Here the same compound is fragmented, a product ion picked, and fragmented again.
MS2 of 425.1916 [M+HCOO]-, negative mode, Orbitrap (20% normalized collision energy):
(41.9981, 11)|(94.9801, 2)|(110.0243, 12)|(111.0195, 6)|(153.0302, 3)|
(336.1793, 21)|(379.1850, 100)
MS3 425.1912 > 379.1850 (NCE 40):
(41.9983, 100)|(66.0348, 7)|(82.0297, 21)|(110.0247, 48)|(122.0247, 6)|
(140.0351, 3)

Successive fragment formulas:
C20H29N2O8- -(CH2O2)-> C19H27N2O6-
Question: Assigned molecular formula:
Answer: C19H28N2O6
Question: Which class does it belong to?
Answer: Nucleosides, nucleotides, and analogues > Pyrimidine nucleosides
Question: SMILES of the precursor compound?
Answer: CC(C)=CCCC(C)=CCOCC1OC(n2ccc(=O)[nH]c2=O)C(O)C1O
Question: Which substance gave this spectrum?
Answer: Simamycin
